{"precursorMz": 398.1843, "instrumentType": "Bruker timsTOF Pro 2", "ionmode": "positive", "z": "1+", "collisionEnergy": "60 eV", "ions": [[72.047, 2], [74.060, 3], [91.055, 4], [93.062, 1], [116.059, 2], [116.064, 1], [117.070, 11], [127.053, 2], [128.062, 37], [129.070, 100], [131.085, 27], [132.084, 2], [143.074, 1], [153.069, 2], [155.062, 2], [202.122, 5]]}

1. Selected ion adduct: [M+Na]+
2. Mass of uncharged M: 375.1947
3. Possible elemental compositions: C14H27FN7O2P (+0.8 ppm), C10H24F3N9O3 (-0.9 ppm), C23H25N3O2 (+1.1 ppm), C14H31ClFN3O5 (+3.9 ppm), C12H31ClFN7OS (-8.7 ppm); 61 CHNOPSFCl formulas within 10 ppm
4. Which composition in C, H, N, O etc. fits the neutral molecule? C23H25N3O2
5. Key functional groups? tertiary amine, benzene ring, morpholine
6. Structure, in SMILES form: Cc1ccccc1Cc1noc(CN2CCOC3(CCc4ccccc43)C2)n1
